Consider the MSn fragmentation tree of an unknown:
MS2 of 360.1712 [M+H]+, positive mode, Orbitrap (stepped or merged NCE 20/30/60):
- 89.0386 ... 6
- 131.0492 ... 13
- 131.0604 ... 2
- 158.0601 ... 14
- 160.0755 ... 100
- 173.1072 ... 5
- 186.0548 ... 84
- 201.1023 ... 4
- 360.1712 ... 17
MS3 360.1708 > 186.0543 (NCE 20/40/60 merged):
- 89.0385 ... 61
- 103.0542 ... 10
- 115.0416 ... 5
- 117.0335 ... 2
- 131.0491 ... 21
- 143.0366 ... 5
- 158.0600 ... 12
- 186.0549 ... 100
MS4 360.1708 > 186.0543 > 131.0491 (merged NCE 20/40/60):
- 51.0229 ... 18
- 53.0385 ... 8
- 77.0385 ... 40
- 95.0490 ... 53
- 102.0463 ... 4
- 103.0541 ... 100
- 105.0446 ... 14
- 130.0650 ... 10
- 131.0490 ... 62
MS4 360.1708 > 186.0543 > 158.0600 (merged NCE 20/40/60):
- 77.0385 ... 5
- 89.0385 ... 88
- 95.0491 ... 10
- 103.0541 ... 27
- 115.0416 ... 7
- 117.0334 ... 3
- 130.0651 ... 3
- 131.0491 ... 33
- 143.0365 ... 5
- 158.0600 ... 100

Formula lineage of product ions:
C22H22N3O2+ -(C11H14N2)-> C11H8NO2+ -(C2HNO)-> C9H7O+
C22H22N3O2+ -(C11H14N2)-> C11H8NO2+ -(CO)-> C10H8NO+
- Formula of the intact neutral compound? C22H21N3O2
- In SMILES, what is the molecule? n1(C)cc(C(=O)Nc2cccc3c2ccn3C(C)C)c2ccccc2c1=O
